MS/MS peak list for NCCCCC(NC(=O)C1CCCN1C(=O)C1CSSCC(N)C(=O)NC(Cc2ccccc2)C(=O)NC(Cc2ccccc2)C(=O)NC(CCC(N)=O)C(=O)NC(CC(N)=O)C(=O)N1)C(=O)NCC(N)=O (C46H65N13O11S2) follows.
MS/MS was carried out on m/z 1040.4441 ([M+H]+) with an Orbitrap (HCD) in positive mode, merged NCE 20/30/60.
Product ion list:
strong (>30%): 70.0648 [C4H8N+] 84.0804 120.0807 [C8H10N+] 129.1025 226.1564 300.2051
medium (5-30%): 84.0440 307.0592
